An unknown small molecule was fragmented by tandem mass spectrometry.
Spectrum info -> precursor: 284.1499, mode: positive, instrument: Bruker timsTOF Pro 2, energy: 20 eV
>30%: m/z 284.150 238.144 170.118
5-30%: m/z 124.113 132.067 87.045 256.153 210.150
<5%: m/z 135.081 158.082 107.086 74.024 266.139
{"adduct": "[M+H]+", "formula": "C14H21NO5", "smiles": "O=C(O)C1CC2CCCCC2N1C(=O)C1COCCO1", "name": "1-(1,4-dioxane-2-carbonyl)-octahydro-1H-indole-2-carboxylic acid"}
